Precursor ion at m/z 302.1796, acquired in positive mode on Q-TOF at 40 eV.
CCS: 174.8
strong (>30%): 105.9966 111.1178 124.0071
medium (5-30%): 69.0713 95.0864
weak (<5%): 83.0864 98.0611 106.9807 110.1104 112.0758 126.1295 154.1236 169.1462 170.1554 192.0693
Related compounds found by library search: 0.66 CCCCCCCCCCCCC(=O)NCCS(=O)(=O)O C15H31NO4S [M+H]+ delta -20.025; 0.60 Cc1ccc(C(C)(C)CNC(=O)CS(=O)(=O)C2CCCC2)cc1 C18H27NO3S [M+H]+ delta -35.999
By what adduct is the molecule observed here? [M+H]+
Determine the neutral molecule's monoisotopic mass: 301.1712
Formula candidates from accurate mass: C13H21F2N5O (+3.0 ppm), C15H27NO3S (+3.8 ppm), C13H24FN5S (-4.4 ppm), C10H25F2N5OS (-8.2 ppm); 12 CHNOPSFCl formulas within 10 ppm
Which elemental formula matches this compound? C15H27NO3S
Structure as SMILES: C1(NC(=O)CS(=O)(=O)C2CCCC2)CCC(C)CC1C
